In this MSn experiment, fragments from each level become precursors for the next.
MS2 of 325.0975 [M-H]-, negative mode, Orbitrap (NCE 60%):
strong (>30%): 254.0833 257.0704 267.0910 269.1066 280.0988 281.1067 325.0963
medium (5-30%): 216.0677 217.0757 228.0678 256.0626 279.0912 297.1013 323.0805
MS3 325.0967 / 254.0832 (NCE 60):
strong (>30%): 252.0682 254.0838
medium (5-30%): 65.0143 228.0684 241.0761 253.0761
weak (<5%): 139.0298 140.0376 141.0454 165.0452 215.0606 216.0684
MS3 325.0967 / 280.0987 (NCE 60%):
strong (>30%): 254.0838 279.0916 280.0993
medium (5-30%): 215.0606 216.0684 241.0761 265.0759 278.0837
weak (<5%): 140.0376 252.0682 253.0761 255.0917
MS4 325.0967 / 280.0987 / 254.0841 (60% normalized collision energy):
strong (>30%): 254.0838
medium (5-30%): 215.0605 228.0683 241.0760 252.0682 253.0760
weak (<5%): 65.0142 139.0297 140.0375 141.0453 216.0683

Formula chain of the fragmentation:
C21H13N2O2-, minus CHO2 gives C20H12N2-, minus C2H2 gives C18H10N2-
{"formula": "C21H14N2O2", "smiles": "N#Cc1c[nH]c2ccc(-c3ccc(-c4c(O)cccc4O)cc3)cc12"}
